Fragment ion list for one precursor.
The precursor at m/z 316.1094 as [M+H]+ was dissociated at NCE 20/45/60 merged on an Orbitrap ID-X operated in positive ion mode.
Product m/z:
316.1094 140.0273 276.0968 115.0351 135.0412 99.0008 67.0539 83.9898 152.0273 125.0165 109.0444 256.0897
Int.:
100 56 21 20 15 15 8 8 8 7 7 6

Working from [M+H]+: M = 316.1094 - 1.0073 = 315.1021 Da.
Candidates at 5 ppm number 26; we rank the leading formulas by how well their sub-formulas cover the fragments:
C14H16F3N3S +1.3 ppm, 97%
C11H17F4N3OS -2.3 ppm, 96%
C12H18F4NO2P +3.2 ppm, 80%
C9H14FN9OS -1.5 ppm, 76%
Tie-break: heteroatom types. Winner C14H16F3N3S (+1.3 ppm, RDBE 7); runner-up C11H17F4N3OS needs more element kinds.
Reading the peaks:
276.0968 C14H15FN3S+, loss of F2H2
256.0897 C14H14N3S+, loss of F3H3
152.0273 C6H6N3S+, loss of C8H11F3
140.0273 C5H6N3S+, loss of C9H11F3
135.0412 C6H6F3+, loss of C8H11N3S
125.0165 C5H5N2S+, loss of C9H12F3N
115.0351 C6H5F2+, loss of C8H12FN3S
109.0444 C7H6F+, loss of C7H11F2N3S
67.0539 C5H7+, loss of C9H10F3N3S
For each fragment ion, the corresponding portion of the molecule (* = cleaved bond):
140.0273 *N(*)c1snc(C)c1C#N
135.0412 *C(C(F)(F)F)C1(*)CCC1
125.0165 *c1snc(C)c1C#N
67.0539 *CC1(*)CCC1
Structure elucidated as Cc1nsc(N2CCC(C(F)(F)F)C3(CCC3)C2)c1C#N; its formula is C14H16F3N3S.
